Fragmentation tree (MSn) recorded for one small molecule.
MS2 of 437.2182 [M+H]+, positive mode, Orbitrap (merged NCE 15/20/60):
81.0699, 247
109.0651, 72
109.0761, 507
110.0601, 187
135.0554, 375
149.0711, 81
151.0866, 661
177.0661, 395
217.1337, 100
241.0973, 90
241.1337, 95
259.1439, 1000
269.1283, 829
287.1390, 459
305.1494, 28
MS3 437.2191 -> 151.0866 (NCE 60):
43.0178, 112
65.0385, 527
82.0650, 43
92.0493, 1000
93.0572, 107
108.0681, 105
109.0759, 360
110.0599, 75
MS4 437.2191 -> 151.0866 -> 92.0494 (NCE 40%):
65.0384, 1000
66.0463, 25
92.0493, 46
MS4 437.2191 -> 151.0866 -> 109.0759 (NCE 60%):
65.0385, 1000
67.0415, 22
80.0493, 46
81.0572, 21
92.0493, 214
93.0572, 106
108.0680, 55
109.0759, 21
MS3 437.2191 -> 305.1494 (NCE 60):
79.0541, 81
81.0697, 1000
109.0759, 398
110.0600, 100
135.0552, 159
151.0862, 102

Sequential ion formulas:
C24H29N4O4+ -(C16H18N2O3)-> C8H11N2O+ -(C2H5NO)-> C6H6N+
C24H29N4O4+ -(C16H18N2O3)-> C8H11N2O+ -(C2H2O)-> C6H9N2+
Q: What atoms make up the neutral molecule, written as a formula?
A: C24H28N4O4
Q: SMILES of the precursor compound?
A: CC(=O)Nc1cccc(NC(=O)C2CCC(C(=O)Nc3cccc(NC(C)=O)c3)CC2)c1
